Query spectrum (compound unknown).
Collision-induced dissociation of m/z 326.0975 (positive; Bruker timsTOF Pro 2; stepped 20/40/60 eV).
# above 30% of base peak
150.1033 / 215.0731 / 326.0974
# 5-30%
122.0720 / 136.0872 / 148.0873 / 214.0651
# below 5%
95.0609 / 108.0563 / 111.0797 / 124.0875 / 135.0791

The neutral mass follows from [M+H]+ as 326.0975 - 1.0073 = 325.0902 Da.
Taking C14H16FN3O3S from the 63 candidates at 10 ppm (+1.8 ppm error, RDBE 8).
With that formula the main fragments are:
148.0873 C8H10N3+, loss of C6H7FO3S
136.0872 C7H10N3+, loss of C7H7FO3S
Answer: C14H16FN3O3S, CC(Oc1ccc(F)cc1)c1nnc2n1CCS(=O)(=O)CC2
